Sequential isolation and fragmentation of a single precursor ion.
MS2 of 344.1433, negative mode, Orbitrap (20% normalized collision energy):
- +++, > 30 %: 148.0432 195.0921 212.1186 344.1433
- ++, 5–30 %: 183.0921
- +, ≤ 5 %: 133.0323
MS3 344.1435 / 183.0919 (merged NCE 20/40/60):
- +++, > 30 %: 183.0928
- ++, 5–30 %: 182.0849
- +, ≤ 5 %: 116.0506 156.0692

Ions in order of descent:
C18H22N3O2S-, minus C6H11NO2S gives C12H11N2-
adduct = [M-H]-
formula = C18H23N3O2S
smiles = C1CC(c2ncc(-c3ccccc3)[nH]2)N(S(=O)(=O)CCC2CC2)C1
